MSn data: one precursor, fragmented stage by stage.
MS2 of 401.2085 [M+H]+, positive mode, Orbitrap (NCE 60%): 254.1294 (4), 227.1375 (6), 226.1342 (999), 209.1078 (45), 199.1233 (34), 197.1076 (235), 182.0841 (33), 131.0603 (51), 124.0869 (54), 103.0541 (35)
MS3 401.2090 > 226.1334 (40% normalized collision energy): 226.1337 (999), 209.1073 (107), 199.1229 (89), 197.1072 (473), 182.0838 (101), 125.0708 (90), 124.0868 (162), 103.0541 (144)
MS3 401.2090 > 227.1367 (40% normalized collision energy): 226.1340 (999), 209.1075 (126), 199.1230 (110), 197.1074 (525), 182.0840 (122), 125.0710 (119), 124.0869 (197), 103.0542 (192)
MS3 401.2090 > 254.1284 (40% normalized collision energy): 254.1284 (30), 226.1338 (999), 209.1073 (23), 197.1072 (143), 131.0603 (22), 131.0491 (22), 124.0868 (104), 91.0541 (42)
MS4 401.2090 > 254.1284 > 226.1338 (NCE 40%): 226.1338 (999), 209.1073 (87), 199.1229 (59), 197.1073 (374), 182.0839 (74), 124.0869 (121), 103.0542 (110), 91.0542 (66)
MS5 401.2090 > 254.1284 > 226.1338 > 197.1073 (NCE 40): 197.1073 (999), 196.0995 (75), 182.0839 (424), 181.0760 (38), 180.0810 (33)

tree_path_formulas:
C23H25N6O+ -(C9H9N3O)-> C14H16N3+
C23H25N6O+ -(C8H9N3)-> C15H16N3O+ -(CO)-> C14H16N3+ -(CH3N)-> C13H13N2+
formula	C23H24N6O
smiles	Cc1cc(C)nc(NC(Cc2ccccc2)C(=O)NCc2nc3ccccc3[nH]2)n1
